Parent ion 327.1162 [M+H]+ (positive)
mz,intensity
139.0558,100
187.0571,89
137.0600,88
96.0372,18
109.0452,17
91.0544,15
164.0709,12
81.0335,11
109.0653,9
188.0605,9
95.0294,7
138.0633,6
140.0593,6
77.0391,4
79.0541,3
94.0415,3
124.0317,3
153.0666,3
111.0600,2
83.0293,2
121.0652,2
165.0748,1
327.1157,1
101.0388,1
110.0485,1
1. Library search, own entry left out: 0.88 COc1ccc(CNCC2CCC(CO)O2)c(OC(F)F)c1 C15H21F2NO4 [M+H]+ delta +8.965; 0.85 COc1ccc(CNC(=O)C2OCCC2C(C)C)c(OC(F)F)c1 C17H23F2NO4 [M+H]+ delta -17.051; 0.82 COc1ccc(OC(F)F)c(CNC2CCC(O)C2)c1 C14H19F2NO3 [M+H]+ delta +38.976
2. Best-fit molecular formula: C15H16F2N2O4
3. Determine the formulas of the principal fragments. 187.0571 C9H9F2O2+, 139.0558 C8H8FO+, 137.0600 C8H9O2+
4. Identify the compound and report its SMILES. COc1ccc(CNC(=O)NCc2ccco2)c(OC(F)F)c1
5. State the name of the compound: 1-{[2-(difluoromethoxy)-4-methoxyphenyl]methyl}-3-[(furan-2-yl)methyl]urea
6. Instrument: Bruker timsTOF Pro 2
7. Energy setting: stepped 20/40/60 eV
8. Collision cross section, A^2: 192.7
